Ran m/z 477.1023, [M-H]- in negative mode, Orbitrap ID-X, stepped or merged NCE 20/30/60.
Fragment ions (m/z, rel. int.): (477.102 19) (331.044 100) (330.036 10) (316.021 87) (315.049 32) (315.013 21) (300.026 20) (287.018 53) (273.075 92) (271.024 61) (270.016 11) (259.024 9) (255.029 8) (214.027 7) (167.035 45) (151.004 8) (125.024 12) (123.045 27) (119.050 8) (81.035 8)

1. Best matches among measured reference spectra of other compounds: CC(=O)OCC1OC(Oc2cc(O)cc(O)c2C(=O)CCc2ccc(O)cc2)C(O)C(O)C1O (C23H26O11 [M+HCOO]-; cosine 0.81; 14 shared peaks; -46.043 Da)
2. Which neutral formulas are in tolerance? C17H24FN4O7PS (+1.8 ppm), C22H22O12 (-3.2 ppm), C25H17F3N4OS (+4.3 ppm), C23H17F2N6O2P (-4.8 ppm), C15H21ClF5N6O2P (+4.9 ppm); 218 CHNOPSFCl formulas within 5 ppm
3. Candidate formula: C22H22O12
4. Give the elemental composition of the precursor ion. C22H21O12-
5. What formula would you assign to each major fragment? 331.044 C16H11O8-, 316.021 C15H8O8-, 315.049 C16H11O7-, 287.018 C14H7O7-, 273.075 C15H13O5-, 271.024 C14H7O6-, 167.035 C8H7O4-, 123.045 C7H7O2-
6. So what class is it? Flavonoids / Flavonoid glycosides
7. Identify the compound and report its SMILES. COc1c(O)cc(-c2oc3cc(O)cc(O)c3c(=O)c2OC2OC(C)C(O)C(O)C2O)cc1O
8. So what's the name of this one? Mearnsitrin
9. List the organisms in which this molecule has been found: Syzygium samarangense, Acacia silvestris, Acacia mearnsii, Acacia irrorata, among others
